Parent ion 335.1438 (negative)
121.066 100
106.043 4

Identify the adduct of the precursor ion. [M-H]-. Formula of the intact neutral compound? C17H24N2O3S. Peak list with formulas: 121.066 C8H9O-; 106.043 C7H6O-. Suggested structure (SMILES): CSCCC1NC(=O)N(CCCOc2cc(C)ccc2C)C1=O. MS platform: Bruker timsTOF Pro 2. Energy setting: 60 eV. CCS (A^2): 186.0.
